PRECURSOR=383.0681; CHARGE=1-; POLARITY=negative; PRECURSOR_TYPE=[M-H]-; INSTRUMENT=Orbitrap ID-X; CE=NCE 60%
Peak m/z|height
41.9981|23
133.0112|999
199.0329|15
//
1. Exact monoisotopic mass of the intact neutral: 384.0755
2. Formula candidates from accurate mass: C17H15F3N2O3S (-0.4 ppm), C16H26Cl2O2S2 (+0.6 ppm), C14H13F5N2O5 (+2.4 ppm), C15H22Cl2O7 (+2.9 ppm); 98 CHNOPSFCl formulas within 5 ppm
3. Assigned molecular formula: C17H15F3N2O3S
4. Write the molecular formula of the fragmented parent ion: C17H14F3N2O3S-
5. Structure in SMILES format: Cc1nc(-c2ccccc2)c(C(=O)N2CC(C(=O)O)C(C(F)(F)F)C2)s1
